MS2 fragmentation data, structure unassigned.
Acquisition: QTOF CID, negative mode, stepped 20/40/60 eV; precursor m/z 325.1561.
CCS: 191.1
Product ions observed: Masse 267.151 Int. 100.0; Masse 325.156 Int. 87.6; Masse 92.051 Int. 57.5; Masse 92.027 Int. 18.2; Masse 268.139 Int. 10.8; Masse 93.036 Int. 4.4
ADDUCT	[M-H]-
FORMULA	C19H22N2O3
NAME	4-(carbamoylmethoxy)-N-(4-phenylbutan-2-yl)benzamide
SMILES	CC(CCc1ccccc1)NC(=O)c1ccc(OCC(N)=O)cc1
